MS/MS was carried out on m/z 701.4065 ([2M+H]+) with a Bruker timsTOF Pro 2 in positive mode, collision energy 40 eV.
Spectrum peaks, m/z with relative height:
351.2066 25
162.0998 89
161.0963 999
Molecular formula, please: C22H26N2O2
What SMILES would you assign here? CC1(C)Cc2cc(CNCc3cccc(N4CCCC4=O)c3)ccc2O1
